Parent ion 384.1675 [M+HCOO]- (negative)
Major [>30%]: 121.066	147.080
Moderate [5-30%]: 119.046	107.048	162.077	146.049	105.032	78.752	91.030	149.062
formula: C18H21N5O2
fragments: 147.080 C10H11O-; 146.049 C6H4N5-; 121.066 C8H9O-
smiles: Cn1cc2c(NCC(C)(C)c3ccc4c(c3)OCCO4)ncnc2n1
name: N-[2-(2,3-dihydro-1,4-benzodioxin-6-yl)-2-methylpropyl]-2-methyl-2H-pyrazolo[3,4-d]pyrimidin-4-amine
instrument: Bruker timsTOF Pro 2
collision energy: 60 eV
ccs: 262.8
